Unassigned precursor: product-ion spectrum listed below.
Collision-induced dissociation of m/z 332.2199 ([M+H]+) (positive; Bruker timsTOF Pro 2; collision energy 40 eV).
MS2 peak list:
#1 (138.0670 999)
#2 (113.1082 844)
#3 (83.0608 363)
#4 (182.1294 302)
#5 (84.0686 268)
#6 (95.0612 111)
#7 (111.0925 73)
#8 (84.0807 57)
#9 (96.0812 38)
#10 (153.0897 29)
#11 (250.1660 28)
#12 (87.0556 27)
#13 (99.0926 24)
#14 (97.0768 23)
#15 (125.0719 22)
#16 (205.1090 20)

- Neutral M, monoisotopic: 331.2121
- Formula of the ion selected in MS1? C16H26N7O+
- Propose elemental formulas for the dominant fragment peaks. 182.1294 C9H16N3O+, 138.0670 C6H8N3O+, 113.1082 C6H13N2+, 111.0925 C6H11N2+, 95.0612 C5H7N2+, 84.0807 C5H10N+, 84.0686 C4H8N2+, 83.0608 C4H7N2+
- Annotation, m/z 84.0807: C5H10N+
- Neutral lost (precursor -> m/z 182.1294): C7H10N4
- Elemental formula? C16H25N7O
- rdbe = 8
- Moieties: tertiary amine; urea; piperazine; imidazole; pyrazole
- Known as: 4-ethyl-3-(1-methyl-1H-imidazol-2-yl)-N-[2-(1H-pyrazol-1-yl)ethyl]piperazine-1-carboxamide
- Tentative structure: CCN1CCN(C(=O)NCCn2cccn2)CC1c1nccn1C
